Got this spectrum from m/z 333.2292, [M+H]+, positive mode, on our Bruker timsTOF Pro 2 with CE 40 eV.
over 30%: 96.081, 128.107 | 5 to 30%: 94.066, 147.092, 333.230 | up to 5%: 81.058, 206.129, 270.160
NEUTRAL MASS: 332.2212
CANDIDATE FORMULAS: C11H28N10S (0.0 ppm), C18H28N4O2 (+2.1 ppm), C13H29ClN8 (+4.7 ppm), C11H25FN10O (+6.7 ppm), C16H27F3N4 (+9.5 ppm); 14 CHNOPSFCl formulas within 10 ppm
FORMULA: C18H28N4O2
FRAGMENTS: 206.129 C11H16N3O+, 147.092 C9H11N2+, 128.107 C7H14NO+, 96.081 C6H10N+, 94.066 C6H8N+
SMILES: COC1CC(CN(C)C(=O)c2cc(N3CCCC3)ccn2)N(C)C1
NAME: N-{[(2S,4S)-4-methoxy-1-methylpyrrolidin-2-yl]methyl}-N-methyl-4-(pyrrolidin-1-yl)pyridine-2-carboxamide
